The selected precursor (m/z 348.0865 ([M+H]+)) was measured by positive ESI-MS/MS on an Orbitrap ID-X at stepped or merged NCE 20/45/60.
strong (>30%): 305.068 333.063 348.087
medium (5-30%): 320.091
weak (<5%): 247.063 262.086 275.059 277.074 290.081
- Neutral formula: C20H13NO5
- Any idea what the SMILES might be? Cn1c(=O)c2c3c(ccc2c2ccc4cc5c(cc4c21)OCO5)OCO3
- Title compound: Hydroxysanguinarine
- Exam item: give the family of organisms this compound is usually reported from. Papaveraceae
